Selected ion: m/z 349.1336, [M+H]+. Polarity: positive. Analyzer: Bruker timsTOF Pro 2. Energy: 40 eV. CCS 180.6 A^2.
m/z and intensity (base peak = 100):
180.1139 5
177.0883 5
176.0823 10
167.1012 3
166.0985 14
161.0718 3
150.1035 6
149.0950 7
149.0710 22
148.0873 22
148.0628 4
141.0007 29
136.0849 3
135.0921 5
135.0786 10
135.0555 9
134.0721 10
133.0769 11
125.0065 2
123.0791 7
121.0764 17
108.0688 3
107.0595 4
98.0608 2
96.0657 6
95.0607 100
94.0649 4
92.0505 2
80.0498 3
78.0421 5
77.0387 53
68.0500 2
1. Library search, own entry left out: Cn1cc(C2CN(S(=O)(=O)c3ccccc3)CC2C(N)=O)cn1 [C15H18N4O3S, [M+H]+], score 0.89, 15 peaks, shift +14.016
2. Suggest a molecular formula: C16H20N4O3S
3. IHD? 9
4. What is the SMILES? CNC(=O)C1CN(S(=O)(=O)c2ccccc2)CC1c1cnn(C)c1
